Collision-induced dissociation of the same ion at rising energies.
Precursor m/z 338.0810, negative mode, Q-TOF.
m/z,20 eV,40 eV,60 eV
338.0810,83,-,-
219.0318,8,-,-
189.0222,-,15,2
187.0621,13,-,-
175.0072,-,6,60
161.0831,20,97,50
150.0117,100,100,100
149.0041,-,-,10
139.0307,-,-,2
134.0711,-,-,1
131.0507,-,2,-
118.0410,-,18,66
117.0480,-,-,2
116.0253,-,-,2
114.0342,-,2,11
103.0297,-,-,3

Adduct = [M-H]-
Formula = C17H14ClN5O
Smiles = N#Cc1cccnc1NCCNC(=O)c1c[nH]c2cc(Cl)ccc12
